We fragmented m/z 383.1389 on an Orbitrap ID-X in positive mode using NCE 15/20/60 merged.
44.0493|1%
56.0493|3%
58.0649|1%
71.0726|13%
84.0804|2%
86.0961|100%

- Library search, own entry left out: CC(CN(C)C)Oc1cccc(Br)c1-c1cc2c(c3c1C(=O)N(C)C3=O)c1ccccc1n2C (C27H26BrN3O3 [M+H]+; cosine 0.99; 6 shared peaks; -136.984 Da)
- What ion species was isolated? [M+H]+
- What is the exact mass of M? 382.1309
- Give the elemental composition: C19H19ClN6O
- MS2 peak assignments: 86.0961 C5H12N+, 71.0726 C4H9N+
- Class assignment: Isoquinolines and derivatives
- Which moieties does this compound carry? tertiary amine; nitrile; benzene ring; pyridine; aryl chloride
- Tentative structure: CC(CN(C)C)Oc1nc(Nc2cc3cccc(Cl)c3cn2)cnc1C#N
